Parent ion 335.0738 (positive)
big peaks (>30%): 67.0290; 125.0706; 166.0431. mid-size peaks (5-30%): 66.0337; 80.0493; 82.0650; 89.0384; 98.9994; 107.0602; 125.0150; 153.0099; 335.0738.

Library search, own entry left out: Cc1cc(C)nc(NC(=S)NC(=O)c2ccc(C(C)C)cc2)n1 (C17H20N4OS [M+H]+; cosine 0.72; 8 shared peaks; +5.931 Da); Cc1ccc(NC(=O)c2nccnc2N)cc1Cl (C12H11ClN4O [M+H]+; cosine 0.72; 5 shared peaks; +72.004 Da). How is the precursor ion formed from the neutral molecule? [M+H]+. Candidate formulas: C18H8F2N4O (-0.3 ppm), C8H6F4N10O (+0.9 ppm), C18H16F2S2 (+1.1 ppm), C15H15ClN4OS (+3.0 ppm), C11H5F3N10 (+4.3 ppm); 51 CHNOPSFCl formulas within 5 ppm. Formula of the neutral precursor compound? C15H15ClN4OS. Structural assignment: Cc1ccc(C(=O)NC(=S)Nc2nc(C)cc(C)n2)c(Cl)c1. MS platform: Orbitrap ID-X, MSn scans merged into one pseudo-MS2. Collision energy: NCE 20/30/40/60 merged.
